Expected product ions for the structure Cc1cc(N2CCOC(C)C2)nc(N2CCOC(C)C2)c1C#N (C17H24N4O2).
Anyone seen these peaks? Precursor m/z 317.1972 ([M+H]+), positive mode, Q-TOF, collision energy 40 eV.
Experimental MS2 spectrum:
peak_mz I(rel)
158.074 253
174.103 373
187.102 338
188.115 315
199.100 289
201.114 915
215.130 474
245.144 226
259.156 1000
